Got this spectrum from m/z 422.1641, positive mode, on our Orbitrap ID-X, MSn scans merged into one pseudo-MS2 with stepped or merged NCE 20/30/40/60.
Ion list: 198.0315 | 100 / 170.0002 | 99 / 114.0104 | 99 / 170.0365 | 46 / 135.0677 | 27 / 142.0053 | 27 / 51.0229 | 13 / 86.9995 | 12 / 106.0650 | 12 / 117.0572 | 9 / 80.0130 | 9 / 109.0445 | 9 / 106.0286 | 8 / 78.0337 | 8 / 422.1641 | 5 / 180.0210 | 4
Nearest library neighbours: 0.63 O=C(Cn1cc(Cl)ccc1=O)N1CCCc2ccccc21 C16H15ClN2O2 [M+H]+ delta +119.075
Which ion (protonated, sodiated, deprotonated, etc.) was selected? [M+H]+
Candidate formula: C21H25ClFN3O3
Annotation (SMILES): CCOc1cc(N)c(Cl)cc1C(=O)NCC1CN(Cc2ccc(F)cc2)CCO1
Which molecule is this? Mosapride
